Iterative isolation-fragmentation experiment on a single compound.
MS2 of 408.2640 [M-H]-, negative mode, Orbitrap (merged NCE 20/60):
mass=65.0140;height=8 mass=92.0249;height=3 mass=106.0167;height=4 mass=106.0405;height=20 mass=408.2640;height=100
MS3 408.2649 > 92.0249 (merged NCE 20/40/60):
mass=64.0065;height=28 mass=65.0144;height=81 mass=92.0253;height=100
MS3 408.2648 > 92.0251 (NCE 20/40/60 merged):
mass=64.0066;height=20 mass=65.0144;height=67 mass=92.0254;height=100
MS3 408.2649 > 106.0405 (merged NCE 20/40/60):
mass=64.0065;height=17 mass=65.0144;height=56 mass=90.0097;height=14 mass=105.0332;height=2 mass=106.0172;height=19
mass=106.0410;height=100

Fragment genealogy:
C25H34N3O2- -(C21H32O2)-> C4H2N3-
C25H34N3O2- -(C21H32O2)-> C4H2N3-
C25H34N3O2- -(C20H30O2)-> C5H4N3-
Which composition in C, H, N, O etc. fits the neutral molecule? C25H35N3O2. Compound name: Zuranolone. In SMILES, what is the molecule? CC1(O)CCC2C(CCC3C2CCC2(C)C(C(=O)Cn4cc(C#N)cn4)CCC32)C1.
